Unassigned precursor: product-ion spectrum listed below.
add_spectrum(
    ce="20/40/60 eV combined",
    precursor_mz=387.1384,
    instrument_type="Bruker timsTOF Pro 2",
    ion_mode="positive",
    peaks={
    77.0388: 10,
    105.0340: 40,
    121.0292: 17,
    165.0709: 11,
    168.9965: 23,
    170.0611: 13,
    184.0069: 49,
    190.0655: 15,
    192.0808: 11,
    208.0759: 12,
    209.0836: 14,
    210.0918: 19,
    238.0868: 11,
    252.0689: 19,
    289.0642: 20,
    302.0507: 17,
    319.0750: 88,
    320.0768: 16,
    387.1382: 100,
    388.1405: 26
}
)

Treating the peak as [M+H]+ leaves a neutral of 387.1384 - 1.0073 = 386.1311 Da.
138 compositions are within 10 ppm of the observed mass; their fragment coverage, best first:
C20H22N2O4S +2.8 ppm, 90%
C11H24FN6O4PS +2.5 ppm, 85%
C13H22N8O2S2 +1.1 ppm, 73%
C20H20ClFN4O +0.4 ppm, 70%
Scoring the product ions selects C20H22N2O4S (mass error +2.8 ppm, RDBE 11).
Key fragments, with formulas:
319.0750 C15H15N2O4S+, loss of C5H8
302.0507 C15H12NO4S+, loss of C5H11N
289.0642 C14H13N2O3S+, loss of C6H10O
252.0689 C12H14NO3S+, loss of C8H9NO
210.0918 C14H12NO+, loss of C6H11NO3S
190.0655 C14H8N+, loss of C6H15NO4S
184.0069 C7H6NO3S+, loss of C13H17NO
168.9965 C7H5O3S+, loss of C13H18N2O
105.0340 C7H5O+, loss of C13H18N2O3S; benzoyl
Structural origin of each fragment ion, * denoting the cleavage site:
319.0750 *NS(=O)(=O)c1cccc(C(=O)Nc2ccc3c(c2)COC3)c1
302.0507 *S(=O)(=O)c1cccc(C(=O)Nc2ccc3c(c2)COC3)c1
252.0689 *C(=O)c1cccc(S(=O)(=O)NC2CCCC2)c1
168.9965 *C(=O)c1cccc(S(*)(=O)=O)c1
These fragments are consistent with 3-(cyclopentylsulfamoyl)-N-(1,3-dihydro-2-benzofuran-5-yl)benzamide, C20H22N2O4S (O=C(Nc1ccc2c(c1)COC2)c1cccc(S(=O)(=O)NC2CCCC2)c1).
